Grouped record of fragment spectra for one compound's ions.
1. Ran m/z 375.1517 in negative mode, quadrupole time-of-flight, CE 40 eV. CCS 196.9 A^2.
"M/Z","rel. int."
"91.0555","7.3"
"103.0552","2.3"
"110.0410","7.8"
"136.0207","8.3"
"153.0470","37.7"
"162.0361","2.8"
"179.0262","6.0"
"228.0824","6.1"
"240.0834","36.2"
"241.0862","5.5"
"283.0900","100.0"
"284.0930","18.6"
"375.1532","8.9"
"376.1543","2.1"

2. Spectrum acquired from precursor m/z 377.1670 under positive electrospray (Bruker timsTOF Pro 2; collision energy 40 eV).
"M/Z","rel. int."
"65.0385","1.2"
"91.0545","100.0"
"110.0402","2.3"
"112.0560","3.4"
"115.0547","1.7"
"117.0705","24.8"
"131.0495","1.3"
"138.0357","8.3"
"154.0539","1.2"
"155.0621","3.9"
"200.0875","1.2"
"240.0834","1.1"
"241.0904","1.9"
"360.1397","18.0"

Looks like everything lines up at 376.1590 from 375.1517 as [M-H]-, 376.1597 from 377.1670 as [M+H]+ neutral.
formula: C23H21FN2O2
fragments: from the [M+H]+ precursor, 360.1397 C23H19FNO2+, 155.0621 C7H8FN2O+, 138.0357 C7H5FNO+, 112.0560 C6H7FN+, 91.0545 C7H7+
smiles: NC(=O)c1cc(NC(=O)C(Cc2ccccc2)Cc2ccccc2)ccc1F
name: 5-(2-benzyl-3-phenylpropanamido)-2-fluorobenzamide
